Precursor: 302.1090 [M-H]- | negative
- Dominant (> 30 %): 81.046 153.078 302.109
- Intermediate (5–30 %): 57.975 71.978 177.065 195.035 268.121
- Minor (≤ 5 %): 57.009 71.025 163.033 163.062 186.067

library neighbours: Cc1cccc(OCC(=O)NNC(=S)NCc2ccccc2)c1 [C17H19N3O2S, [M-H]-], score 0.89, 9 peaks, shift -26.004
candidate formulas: C9H20F2N3O4P (+1.1 ppm), C11H15F6N3 (-2.4 ppm), C14H17N5OS (+3.0 ppm), C19H14FN3 (-3.0 ppm); 19 CHNOPSFCl formulas within 5 ppm
formula: C14H17N5OS
smiles: Cc1ccn(CC(=O)NNC(=S)NCc2ccccc2)n1
instrument: Orbitrap ID-X
collision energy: merged NCE 20/30/60
